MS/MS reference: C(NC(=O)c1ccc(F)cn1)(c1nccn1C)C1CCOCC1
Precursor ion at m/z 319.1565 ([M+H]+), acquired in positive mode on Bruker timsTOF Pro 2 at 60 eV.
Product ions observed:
81.045 11 C4H5N2+
83.061 8 C4H7N2+
95.061 52 C5H7N2+
96.025 13 C5H3FN+
96.069 40 C5H8N2+
119.061 8
120.069 20
121.076 12 C7H9N2+
132.068 8 C8H8N2+
133.076 65 C8H9N2+
134.084 49 C8H10N2+
145.076 13 C9H9N2+
146.084 10
147.092 66
149.108 100
159.092 8 C10H11N2+
Collision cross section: 175.6
